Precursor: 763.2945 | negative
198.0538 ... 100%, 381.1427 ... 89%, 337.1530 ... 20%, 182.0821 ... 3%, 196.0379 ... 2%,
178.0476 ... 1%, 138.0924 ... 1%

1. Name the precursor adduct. [2M-H]-
2. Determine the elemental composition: C19H21F3N2O3
3. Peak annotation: 381.1427 C19H20F3N2O3-; 198.0538 C10H7F3N-
4. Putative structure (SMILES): C(=O)(O)CCC1CCCCN1C(=O)c1cc2cc(C(F)(F)F)ccc2n1C
5. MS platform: Bruker timsTOF Pro 2
6. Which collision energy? 60 eV
7. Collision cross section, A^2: 252.2
